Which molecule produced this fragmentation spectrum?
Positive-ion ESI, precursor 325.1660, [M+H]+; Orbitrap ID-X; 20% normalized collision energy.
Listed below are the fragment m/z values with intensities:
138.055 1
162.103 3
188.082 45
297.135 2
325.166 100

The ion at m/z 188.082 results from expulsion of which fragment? C8H11NO. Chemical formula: C18H20N4O2. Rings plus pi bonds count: 11. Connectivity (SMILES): CCOc1cccc(NC(=O)c2cc3cnn(CC)c3nc2C)c1.
